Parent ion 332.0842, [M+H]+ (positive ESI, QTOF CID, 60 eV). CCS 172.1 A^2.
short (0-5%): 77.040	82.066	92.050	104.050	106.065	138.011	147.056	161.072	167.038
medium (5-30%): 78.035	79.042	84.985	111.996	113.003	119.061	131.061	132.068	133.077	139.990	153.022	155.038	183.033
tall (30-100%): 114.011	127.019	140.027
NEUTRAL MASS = 331.0757
PRECURSOR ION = C13H19ClN3O3S+
FRAGMENTS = 139.990 C6H3ClNO+; 119.061 C7H7N2+; 114.011 C5H5ClN+; 111.996 C5H3ClN+; 78.035 C5H4N+
FORMULA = C13H18ClN3O3S
RDBE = 6
GROUPS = amide, sulfonamide, pyridine, piperidine, aryl chloride
NAME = N-[1-(3-chloropyridine-4-carbonyl)piperidin-4-yl]ethane-1-sulfonamide
SMILES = CCS(=O)(=O)NC1CCN(C(=O)c2ccncc2Cl)CC1
